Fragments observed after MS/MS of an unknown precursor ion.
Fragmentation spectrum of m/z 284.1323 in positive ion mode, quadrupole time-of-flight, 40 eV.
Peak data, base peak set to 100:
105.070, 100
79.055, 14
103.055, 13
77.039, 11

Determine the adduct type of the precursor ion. [M+H]+
What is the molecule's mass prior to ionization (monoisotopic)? 283.1242
Formula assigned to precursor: C14H22NO3S+
Which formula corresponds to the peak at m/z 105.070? C8H9+
Which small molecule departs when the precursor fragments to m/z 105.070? C6H13NO3S
Do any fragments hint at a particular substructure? 77.039 = phenyl
So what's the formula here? C14H21NO3S
What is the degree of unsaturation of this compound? 5
Structural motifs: alcohol, tertiary amine, benzene ring
Structural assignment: CCN(CCc1ccccc1)C1CS(=O)(=O)CC1O
